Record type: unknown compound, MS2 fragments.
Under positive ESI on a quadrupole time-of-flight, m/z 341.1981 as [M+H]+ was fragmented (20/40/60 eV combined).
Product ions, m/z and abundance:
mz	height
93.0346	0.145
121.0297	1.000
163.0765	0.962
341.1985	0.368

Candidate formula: C19H24N4O2. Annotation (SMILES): CCCOc1ccc(C(=O)N2CCC(Nc3cccnn3)CC2)cc1.
